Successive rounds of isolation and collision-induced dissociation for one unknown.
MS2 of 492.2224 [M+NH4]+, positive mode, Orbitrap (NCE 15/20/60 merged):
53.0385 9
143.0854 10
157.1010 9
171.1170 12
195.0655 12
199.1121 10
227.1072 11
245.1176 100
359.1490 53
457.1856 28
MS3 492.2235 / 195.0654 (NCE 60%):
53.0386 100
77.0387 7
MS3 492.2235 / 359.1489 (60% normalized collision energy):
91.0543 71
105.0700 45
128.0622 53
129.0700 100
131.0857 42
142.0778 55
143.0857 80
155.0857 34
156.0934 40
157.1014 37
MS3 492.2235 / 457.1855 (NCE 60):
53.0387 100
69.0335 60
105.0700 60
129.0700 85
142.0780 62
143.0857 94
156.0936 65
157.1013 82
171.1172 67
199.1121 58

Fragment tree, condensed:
C25H34NO9+, minus C15H23NO5 gives C10H11O4+
C25H34NO9+, minus C5H11NO3 gives C20H23O6+
C25H34NO9+, minus H5NO gives C25H29O8+
Best-fit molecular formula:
C25H30O9
What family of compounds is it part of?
Terpene lactones
Any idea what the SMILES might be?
C=C1CC(OC(=O)C(=CCO)COC(=O)C(C)=CCO)C2C(=C)C(=O)OC2C2C(C)C(=O)CC12
